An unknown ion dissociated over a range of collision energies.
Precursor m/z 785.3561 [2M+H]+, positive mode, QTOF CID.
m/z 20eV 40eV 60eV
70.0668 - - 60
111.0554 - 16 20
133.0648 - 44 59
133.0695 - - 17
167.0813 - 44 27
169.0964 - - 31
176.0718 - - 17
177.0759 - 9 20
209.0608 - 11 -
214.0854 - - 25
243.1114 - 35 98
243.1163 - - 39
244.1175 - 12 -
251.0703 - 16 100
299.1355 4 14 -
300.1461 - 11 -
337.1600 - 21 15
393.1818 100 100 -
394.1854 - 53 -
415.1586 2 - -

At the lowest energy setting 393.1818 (C23H25N2O4+) is the base peak; at the highest, 251.0703 (C16H11O3+) is.
Can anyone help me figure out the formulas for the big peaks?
393.1818 C23H25N2O4+, 251.0703 C16H11O3+, 243.1114 C14H15N2O2+, 214.0854 C13H12NO2+, 209.0608 C14H9O2+, 176.0718 C10H10NO2+, 169.0964 C8H13N2O2+, 167.0813 C8H11N2O2+
Molecular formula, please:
C23H24N2O4
Annotated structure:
CCC(=O)N1CCC(NC(=O)c2oc3ccccc3c2COc2ccccc2)C1
